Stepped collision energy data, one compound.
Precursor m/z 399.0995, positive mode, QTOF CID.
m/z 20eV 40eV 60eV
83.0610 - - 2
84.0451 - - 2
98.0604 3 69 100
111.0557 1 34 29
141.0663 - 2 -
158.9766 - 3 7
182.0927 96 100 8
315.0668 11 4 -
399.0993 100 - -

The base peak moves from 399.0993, C17H21Cl2N4O3+, at the lowest energy to 98.0604, C5H8NO+, at the highest.
1. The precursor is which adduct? [M+H]+
2. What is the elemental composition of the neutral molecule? C17H20Cl2N4O3
3. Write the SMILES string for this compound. Cc1nnc(C2CN(CC(=O)N(C)Cc3cc(Cl)cc(Cl)c3)CCO2)o1
4. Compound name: N-[(3,5-dichlorophenyl)methyl]-N-methyl-2-[2-(5-methyl-1,3,4-oxadiazol-2-yl)morpholin-4-yl]acetamide
